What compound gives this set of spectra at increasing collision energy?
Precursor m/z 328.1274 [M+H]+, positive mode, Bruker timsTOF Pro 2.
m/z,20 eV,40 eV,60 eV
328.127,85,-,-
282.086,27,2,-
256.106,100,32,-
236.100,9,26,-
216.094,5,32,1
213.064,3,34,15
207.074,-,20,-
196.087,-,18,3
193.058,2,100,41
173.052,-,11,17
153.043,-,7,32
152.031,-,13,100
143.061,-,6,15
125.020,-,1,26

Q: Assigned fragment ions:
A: 282.086 C13H11F3N3O+, 256.106 C12H13F3N3+, 213.064 C10H8F3N2+, 196.087 C12H10N3+, 125.020 C7H3F2+
Q: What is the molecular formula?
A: C15H16F3N3O2
Q: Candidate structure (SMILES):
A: CCOC(=O)N1CCN(c2ccc(C(F)(F)F)c(C#N)c2)CC1
